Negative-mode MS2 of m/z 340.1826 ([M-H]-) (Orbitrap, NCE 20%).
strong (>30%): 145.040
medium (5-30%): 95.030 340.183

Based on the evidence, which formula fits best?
C20H24FN3O
Putative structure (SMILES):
C(C)N(CC)CCN1C(=O)c2ccccc2NC1c1cccc(F)c1
